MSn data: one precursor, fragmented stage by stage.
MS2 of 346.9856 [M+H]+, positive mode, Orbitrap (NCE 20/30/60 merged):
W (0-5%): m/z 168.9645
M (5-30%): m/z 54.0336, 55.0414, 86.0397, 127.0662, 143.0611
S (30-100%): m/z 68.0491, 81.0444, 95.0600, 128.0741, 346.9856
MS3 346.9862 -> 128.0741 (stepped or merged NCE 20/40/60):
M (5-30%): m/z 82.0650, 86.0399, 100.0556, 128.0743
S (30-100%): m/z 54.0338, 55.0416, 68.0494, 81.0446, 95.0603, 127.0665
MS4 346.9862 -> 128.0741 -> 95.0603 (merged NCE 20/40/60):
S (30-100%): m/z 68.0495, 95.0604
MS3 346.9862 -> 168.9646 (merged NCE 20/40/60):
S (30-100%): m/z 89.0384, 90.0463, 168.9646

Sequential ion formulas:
C12H13BrFN2O2S+ -(C6H4BrO2S)-> C6H9FN2+ -(CH2F)-> C5H7N2+
FORMULA	C12H12BrFN2O2S
SMILES	O=S(=O)(Cc1cnn(CCF)c1)c1ccccc1Br
